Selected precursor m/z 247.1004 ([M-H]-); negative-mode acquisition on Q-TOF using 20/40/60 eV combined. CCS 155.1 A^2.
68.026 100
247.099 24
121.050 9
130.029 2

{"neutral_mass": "248.1073", "candidate_formulas": "C12H13FN4O (+1.4 ppm), C14H17ClN2 (-1.4 ppm), C11H18ClFN2O (-6.0 ppm), C7H13F5N4 (+6.6 ppm), C13H22Cl2 (-8.8 ppm); 14 CHNOPSFCl formulas within 10 ppm", "formula": "C12H13FN4O", "name": "N-[(2-fluorophenyl)methyl]-2-(1H-1,2,4-triazol-1-yl)propanamide", "smiles": "CC(C(=O)NCc1ccccc1F)n1cncn1"}
